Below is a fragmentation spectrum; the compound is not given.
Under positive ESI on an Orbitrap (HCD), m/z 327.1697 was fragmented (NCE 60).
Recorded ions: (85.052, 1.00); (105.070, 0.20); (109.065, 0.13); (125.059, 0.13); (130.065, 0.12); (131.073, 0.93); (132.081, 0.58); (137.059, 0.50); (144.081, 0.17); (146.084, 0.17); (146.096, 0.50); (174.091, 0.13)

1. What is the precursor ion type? [M+H]+
2. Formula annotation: C19H22N2O3
3. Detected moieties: amide; methoxy; aniline nitrogen; benzene ring
4. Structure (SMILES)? COc1cccc(OCC(=O)N2CCN(C)c3ccccc3C2)c1
